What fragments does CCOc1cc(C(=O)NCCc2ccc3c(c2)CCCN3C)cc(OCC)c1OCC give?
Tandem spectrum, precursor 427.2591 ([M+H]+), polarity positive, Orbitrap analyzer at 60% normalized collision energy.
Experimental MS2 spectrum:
S (>30%) at m/z 153.0182	174.1278	181.0497	209.0811.
M (5-30%) at m/z 146.0965	159.1043	237.1124.
W (<5%) at m/z 107.0491	125.0234	125.0597	143.0340	173.1194	199.0966.
